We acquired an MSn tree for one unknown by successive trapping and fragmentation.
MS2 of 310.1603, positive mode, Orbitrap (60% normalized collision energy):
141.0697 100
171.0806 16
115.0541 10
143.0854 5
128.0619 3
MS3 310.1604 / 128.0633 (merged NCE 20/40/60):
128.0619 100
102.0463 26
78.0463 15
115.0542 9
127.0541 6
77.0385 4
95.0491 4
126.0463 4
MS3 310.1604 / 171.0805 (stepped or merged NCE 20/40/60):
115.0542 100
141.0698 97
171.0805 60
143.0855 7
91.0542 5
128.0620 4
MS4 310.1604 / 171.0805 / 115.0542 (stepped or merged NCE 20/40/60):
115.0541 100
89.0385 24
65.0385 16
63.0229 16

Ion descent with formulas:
C20H21FNO+, minus C8H10FN gives C12H11O+, minus C3H4O gives C9H7+
adduct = [M+H]+
formula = C20H20FNO
smiles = COc1ccc2ccccc2c1CNCCc1ccccc1F
